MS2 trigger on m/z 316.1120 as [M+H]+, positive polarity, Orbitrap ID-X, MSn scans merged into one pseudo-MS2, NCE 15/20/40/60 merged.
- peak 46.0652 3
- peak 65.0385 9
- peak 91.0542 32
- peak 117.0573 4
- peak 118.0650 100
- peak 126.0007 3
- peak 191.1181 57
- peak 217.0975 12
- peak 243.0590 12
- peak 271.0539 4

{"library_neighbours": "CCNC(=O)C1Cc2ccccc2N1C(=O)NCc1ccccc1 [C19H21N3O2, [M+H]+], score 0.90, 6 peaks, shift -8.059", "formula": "C16H17N3O2S", "fragments": "243.0590 C13H11N2OS+; 217.0975 C12H13N2O2+; 191.1181 C11H15N2O+; 118.0650 C8H8N+; 91.0542 C7H7+", "smiles": "CCNC(=O)C1Cc2ccccc2N1C(=O)Nc1cccs1"}
